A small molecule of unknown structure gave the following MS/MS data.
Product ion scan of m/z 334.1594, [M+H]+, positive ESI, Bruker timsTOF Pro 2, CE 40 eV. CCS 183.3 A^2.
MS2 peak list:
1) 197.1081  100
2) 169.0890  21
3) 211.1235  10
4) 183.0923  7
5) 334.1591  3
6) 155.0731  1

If [M+H]+ is correct, the neutral compound is 334.1594 - 1.0073 = 333.1521 Da.
Accurate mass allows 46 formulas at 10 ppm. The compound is C17H23N3O2S (+3.1 ppm, 8 rings plus double bonds).
Interpretation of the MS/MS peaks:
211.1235 C14H15N2+, loss of C3H9NO2S
197.1081 C13H13N2+, loss of C4H11NO2S
183.0923 C12H11N2+, loss of C5H13NO2S
169.0890 C12H11N+, loss of C5H13N2O2S
Assign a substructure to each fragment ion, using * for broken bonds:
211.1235 *N(CC)Cc1cccc(-c2ccncc2)c1
197.1081 *CN(*)Cc1cccc(-c2ccncc2)c1
183.0923 *N(*)Cc1cccc(-c2ccncc2)c1
169.0890 *Cc1cccc(-c2ccncc2)c1
Identification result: ethyl[ethyl({[3-(pyridin-4-yl)phenyl]methyl})sulfamoyl]methylamine (C17H23N3O2S) with SMILES CCN(C)S(=O)(=O)N(CC)Cc1cccc(-c2ccncc2)c1.
